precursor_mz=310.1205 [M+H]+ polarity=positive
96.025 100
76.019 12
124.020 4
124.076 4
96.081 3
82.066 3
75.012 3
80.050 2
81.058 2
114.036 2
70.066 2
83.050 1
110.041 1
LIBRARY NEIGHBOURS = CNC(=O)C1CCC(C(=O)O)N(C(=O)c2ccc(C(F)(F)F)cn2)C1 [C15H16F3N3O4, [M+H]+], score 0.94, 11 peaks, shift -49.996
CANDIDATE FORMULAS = C14H22ClF2NS (+0.9 ppm), C14H16FN3O4 (+2.4 ppm), C17H15F4N (-2.7 ppm), C9H17ClFN7O2 (+5.2 ppm), C9H16F5N3O3 (+6.6 ppm); 37 CHNOPSFCl formulas within 10 ppm
FORMULA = C14H16FN3O4
FRAGMENTS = 124.076 C7H10NO+; 124.020 C6H3FNO+; 96.081 C6H10N+; 96.025 C5H3FN+; 82.066 C5H8N+
SMILES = CNC(=O)C1CCC(C(=O)O)N(C(=O)c2ccc(F)cn2)C1
NAME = (2S,5S)-1-(5-fluoropyridine-2-carbonyl)-5-(methylcarbamoyl)piperidine-2-carboxylic acid
INSTRUMENT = Bruker timsTOF Pro 2
COLLISION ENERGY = 60 eV
CCS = 164.5
